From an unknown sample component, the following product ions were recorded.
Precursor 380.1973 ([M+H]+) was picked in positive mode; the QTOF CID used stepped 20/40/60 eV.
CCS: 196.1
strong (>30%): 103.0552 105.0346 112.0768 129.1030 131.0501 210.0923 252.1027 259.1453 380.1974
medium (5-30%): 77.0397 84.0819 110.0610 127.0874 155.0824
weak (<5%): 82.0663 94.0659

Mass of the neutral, [M+H]+ basis: 380.1973 - 1.0073 = 379.1900 Da
Searched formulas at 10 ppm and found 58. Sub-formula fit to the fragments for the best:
C15H25N9OS -0.7 ppm, 100%
C22H25N3O3 +1.1 ppm, 100%
C16H26N7O2P +3.9 ppm, 100%
Tied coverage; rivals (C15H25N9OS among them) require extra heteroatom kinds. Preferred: C22H25N3O3, +1.1 ppm, RDBE 12.
Fragments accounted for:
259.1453 C15H19N2O2+, loss of C7H7NO
252.1027 C16H14NO2+, loss of C6H12N2O
210.0923 C14H12NO+, loss of C8H14N2O2
131.0501 C9H7O+, loss of C13H19N3O2
129.1030 C6H13N2O+, loss of C16H13NO2
112.0768 C6H10NO+, loss of C16H16N2O2
105.0346 C7H5O+, loss of C15H21N3O2; benzoyl
Record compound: 1-[3-phenyl-3-(phenylformamido)propanoyl]piperidine-4-carboxamide [C22H25N3O3] NC(=O)C1CCN(C(=O)CC(NC(=O)c2ccccc2)c2ccccc2)CC1
